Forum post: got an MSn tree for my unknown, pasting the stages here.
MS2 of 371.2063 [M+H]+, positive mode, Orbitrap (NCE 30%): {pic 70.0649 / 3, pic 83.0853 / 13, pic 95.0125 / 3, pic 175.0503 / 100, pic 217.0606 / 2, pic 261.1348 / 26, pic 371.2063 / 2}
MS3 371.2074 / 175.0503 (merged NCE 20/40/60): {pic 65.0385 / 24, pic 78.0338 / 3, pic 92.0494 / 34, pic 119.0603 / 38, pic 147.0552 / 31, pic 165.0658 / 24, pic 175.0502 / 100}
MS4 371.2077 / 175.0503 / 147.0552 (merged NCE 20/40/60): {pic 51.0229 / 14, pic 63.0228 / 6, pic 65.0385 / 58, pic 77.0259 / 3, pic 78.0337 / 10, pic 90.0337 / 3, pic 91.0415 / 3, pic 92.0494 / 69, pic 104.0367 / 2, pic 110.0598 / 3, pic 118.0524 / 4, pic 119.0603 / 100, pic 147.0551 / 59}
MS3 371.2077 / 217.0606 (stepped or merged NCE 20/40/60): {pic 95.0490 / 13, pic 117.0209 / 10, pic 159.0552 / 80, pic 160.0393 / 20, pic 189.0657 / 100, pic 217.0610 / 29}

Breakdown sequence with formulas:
C20H27N4O3+, minus C11H20N2O gives C9H7N2O2+, minus CO gives C8H7N2O+
Question: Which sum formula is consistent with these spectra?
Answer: C20H26N4O3
Question: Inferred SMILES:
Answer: C1CC(NC(=O)c2ccc3[nH]c(=O)n(C)c3c2)CN1C(=O)C1CCCCC1
